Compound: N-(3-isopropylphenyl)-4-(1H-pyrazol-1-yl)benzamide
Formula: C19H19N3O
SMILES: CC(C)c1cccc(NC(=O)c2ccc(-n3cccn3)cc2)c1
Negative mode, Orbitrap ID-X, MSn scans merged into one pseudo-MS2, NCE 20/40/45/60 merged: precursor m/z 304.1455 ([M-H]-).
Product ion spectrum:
40.0191 (83)
116.0506 (999) = C8H6N-
143.0611 (151) = C9H7N2-
304.1457 (287) = C19H18N3O-
